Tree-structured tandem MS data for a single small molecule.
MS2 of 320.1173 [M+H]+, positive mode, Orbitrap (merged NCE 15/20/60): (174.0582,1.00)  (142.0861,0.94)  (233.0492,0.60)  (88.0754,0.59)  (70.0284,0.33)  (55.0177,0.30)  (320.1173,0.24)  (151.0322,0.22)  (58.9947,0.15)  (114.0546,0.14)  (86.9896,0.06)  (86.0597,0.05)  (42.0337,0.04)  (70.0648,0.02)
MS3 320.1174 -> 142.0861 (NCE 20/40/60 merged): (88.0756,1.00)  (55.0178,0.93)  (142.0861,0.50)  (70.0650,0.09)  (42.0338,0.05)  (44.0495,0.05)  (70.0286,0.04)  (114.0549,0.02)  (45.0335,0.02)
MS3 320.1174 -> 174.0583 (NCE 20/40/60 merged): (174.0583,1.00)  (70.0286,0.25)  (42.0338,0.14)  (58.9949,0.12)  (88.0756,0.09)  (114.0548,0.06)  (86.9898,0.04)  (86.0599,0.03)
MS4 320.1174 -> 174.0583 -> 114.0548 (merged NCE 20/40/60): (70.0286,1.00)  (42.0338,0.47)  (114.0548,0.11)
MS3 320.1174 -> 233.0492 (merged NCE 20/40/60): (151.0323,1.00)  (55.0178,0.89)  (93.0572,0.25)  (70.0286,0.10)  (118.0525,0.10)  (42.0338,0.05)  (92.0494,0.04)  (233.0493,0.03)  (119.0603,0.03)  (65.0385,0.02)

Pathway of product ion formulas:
C14H18N5O2S+ -(C7H6N4S)-> C7H12NO2+
C14H18N5O2S+ -(C7H6N4)-> C7H12NO2S+ -(C2H4S)-> C5H8NO2+
C14H18N5O2S+ -(C4H9NO)-> C10H9N4OS+
Formula	C14H17N5O2S
Smiles	O=C(CCSc1nnnn1-c1ccccc1)N1CCOCC1
Name	4-{3-[(1-phenyl-1H-tetrazol-5-yl)thio]propanoyl}morpholine
